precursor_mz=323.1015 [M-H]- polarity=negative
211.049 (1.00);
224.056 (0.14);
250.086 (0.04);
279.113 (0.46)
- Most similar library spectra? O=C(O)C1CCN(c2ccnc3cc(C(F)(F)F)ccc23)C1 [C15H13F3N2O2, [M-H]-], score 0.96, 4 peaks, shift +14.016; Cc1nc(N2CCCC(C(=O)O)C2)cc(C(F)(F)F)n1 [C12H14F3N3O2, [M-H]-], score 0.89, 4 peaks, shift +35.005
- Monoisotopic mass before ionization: 324.1086
- Which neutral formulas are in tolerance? C16H15F3N2O2 (+0.7 ppm), C10H20N4O6S (-4.9 ppm), C9H20F4N4S2 (+6.9 ppm), C18H16N2O4 (-6.9 ppm); 64 CHNOPSFCl formulas within 10 ppm
- Elemental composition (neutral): C16H15F3N2O2
- Which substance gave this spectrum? 3-methyl-1-[7-(trifluoromethyl)quinolin-4-yl]pyrrolidine-3-carboxylic acid
- Translate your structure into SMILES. CC1(C(=O)O)CCN(c2ccnc3cc(C(F)(F)F)ccc23)C1
- Instrument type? Bruker timsTOF Pro 2
- Energy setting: 40 eV
- CCS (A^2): 175.5
